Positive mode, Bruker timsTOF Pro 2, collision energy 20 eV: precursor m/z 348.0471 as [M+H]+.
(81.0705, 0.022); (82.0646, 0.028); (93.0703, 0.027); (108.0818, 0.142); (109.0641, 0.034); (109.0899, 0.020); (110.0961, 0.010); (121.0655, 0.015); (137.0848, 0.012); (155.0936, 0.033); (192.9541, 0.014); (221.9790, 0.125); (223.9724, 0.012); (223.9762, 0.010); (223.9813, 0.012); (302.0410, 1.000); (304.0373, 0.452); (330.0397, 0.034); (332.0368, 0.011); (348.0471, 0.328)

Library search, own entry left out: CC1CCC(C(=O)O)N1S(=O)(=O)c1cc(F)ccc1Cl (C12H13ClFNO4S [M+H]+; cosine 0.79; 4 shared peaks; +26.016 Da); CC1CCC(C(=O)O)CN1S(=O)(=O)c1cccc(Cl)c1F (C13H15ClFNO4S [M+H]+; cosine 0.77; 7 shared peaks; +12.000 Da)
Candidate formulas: C14H15ClFNO4S (+1.1 ppm), C9H19Cl2N5OS2 (-2.8 ppm), C18H4F3N5 (-5.9 ppm); 110 CHNOPSFCl formulas within 10 ppm
Elemental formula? C14H15ClFNO4S
Neutral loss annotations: H2O (water) to 330.0397
Elucidated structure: O=C(O)C1CC12CCN(S(=O)(=O)c1cc(F)ccc1Cl)CC2
